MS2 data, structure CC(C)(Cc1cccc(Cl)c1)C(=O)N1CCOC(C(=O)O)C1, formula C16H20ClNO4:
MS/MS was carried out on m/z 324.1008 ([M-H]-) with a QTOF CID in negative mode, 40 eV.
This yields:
strong (>30%): 178.019 [C10H7ClO-] 211.051 254.096 [C13H17ClNO2-]
medium (5-30%): 125.018 [C7H6Cl-] 252.079 [C13H15ClNO2-] 266.060 [C13H13ClNO3-] 324.105
weak (<5%): 174.093 [C11H12NO-] 194.033
